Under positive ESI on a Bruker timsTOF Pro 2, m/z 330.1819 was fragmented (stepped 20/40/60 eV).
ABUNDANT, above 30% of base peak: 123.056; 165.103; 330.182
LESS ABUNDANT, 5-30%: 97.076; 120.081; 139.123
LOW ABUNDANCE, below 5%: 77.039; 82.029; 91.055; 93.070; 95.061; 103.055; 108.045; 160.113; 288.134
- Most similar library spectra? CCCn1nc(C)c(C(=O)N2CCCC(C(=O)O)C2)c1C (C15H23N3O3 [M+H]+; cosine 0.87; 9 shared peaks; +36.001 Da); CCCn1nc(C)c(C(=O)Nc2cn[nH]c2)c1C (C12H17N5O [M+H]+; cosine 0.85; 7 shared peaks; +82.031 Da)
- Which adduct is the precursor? [M+H]+
- From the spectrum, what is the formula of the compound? C18H23N3O3
- MS2 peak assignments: 165.103 C9H13N2O+; 123.056 C6H7N2O+; 97.076 C5H9N2+
- Annotation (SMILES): c1cc(C(C)C(=O)O)ccc1NC(=O)c1c(C)nn(CCC)c1C
